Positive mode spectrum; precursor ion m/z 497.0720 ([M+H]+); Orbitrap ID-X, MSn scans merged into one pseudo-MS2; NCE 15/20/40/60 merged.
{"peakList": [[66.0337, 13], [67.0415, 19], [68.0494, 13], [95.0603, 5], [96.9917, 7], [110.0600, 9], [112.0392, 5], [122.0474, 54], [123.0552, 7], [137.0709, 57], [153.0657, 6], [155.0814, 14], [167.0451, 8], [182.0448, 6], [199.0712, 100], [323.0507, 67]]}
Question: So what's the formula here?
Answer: C15H18F2N6O7S2
Question: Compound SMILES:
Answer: O=C(CSC(F)F)NC1(OC)C(=O)N2C(C(=O)O)=C(CSc3nnnn3CCO)COC21
Question: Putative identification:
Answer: Flomoxef
